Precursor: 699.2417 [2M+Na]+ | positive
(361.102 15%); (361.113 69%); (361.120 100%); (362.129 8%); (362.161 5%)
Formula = C19H18N2O4
Rdbe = 12
Instrument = Bruker timsTOF Pro 2
Collision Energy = 20 eV
